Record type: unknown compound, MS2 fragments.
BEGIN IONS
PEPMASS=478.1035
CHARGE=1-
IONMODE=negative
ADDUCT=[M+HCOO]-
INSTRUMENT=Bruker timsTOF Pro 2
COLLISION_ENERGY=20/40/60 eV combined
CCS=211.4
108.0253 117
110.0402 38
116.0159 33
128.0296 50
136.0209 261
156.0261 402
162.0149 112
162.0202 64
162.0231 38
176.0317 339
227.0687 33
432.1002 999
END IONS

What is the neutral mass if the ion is [M+HCOO]-? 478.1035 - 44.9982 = 433.1053 Da.
formula_candidates=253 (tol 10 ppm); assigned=C21H18F3N3O2S; error=-4.4 ppm; rdbe=13
Candidate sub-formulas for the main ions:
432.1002 C21H17F3N3O2S-, loss of formic acid from the adduct (CH2O2)
156.0261 C7H4F2NO-, loss of C15H15FN2O3S
136.0209 C7H3FNO-, loss of C15H16F2N2O3S
Formula C21H18F3N3O2S - structure c1ccc(-c2nc3c(s2)C(NC(=O)Cn2cccc(C(F)(F)F)c2=O)CCC3)cc1.
